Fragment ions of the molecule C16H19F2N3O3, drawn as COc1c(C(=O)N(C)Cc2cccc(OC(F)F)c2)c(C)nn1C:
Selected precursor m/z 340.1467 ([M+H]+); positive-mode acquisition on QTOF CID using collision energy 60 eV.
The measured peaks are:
77.0389 15
83.0294 32
107.0497 60
109.0453 100
137.0358 17
138.0431 90
153.0666 48
157.0470 50
